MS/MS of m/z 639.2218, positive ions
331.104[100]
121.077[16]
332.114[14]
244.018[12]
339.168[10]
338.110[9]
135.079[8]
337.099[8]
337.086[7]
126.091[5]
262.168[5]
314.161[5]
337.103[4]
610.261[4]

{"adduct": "[2M+Na]+", "formula": "C18H16N2O3", "smiles": "COc1cc(NC(=O)c2nccc3ccccc23)cc(OC)c1", "instrument": "Bruker timsTOF Pro 2", "collision_energy": "60 eV", "ccs": "246.1"}
